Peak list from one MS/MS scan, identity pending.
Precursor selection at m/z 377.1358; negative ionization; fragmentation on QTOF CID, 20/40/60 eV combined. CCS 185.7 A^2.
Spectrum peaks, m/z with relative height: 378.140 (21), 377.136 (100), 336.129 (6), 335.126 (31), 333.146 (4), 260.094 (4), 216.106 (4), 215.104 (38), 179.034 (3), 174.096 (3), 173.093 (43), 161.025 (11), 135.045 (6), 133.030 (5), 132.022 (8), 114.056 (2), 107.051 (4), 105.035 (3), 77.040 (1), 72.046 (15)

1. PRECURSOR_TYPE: [M-H]-
2. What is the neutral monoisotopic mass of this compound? 378.1427
3. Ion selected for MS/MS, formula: C18H21N2O7-
4. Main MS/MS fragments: 335.126 C16H19N2O6-; 215.104 C9H15N2O4-; 173.093 C7H13N2O3-; 161.025 C9H5O3-; 72.046 C3H6NO-
5. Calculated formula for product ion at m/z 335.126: C16H19N2O6-
6. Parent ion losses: C2H2O (ketene) to 335.126
7. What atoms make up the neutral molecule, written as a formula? C18H22N2O7
8. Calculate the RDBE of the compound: 9
9. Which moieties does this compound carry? carboxylic acid, amide, benzene ring, morpholine
10. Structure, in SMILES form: CC(=O)N(CC(=O)O)CC1CN(C(=O)Cc2ccc3c(c2)OCO3)CCO1
